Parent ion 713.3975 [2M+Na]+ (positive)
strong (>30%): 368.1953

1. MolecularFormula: C19H27N3O3
2. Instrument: Bruker timsTOF Pro 2
3. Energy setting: 60 eV
4. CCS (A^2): 257.1
